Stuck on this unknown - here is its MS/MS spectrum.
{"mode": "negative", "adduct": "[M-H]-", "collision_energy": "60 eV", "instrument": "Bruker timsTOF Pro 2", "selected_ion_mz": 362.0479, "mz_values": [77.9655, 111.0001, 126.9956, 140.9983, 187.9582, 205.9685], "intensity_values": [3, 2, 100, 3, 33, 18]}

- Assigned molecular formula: C14H18ClNO6S
- Total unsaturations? 6
- Assigned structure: CC(NS(=O)(=O)c1cc(Cl)ccc1OCC1CCOC1)C(=O)O
